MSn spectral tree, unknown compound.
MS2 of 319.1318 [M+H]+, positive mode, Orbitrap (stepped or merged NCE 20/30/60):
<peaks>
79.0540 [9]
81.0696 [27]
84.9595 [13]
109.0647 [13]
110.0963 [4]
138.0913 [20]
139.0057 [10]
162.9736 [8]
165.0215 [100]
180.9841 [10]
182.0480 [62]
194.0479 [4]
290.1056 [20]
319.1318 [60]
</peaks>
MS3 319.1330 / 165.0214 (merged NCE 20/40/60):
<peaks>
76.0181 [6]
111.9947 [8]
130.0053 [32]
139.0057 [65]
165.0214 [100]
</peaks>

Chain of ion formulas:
C16H20ClN4O+, minus C8H14N2O gives C8H6ClN2+
So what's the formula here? C16H19ClN4O
Annotation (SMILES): O=C(NCc1cn2cc(Cl)ccc2n1)C1CC12CCNCC2
